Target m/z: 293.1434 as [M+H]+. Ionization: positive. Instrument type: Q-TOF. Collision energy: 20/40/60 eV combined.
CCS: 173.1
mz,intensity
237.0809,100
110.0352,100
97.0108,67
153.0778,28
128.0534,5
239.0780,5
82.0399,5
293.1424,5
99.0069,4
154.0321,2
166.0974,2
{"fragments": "237.0809 C10H13N4OS+; 153.0778 C6H9N4O+; 128.0534 C6H10NS+; 110.0352 C4H4N3O+; 97.0108 C5H5S+", "formula": "C14H20N4OS", "rdbe": "7", "smiles": "CN(Cc1cccs1)C(=O)Nc1cnn(C(C)(C)C)c1"}
